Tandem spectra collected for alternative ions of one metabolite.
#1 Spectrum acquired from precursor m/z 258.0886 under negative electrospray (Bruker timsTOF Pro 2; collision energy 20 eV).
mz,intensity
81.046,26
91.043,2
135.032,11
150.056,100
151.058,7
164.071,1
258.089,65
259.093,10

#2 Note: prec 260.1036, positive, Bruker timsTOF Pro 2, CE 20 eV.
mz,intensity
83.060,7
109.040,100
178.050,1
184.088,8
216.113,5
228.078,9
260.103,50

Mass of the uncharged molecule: 259.0959 from 258.0886 as [M-H]-; 259.0963 from 260.1036 as [M+H]+.
From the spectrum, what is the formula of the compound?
C13H13N3O3
Note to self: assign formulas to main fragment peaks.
from the [M+H]+ precursor, 228.078 C12H10N3O2+, 216.113 C12H14N3O+, 184.088 C11H10N3+, 109.040 C5H5N2O+, 83.060 C4H7N2+
Propose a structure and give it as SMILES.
COC(=O)c1ccc(NC(=O)c2cnn(C)c2)cc1
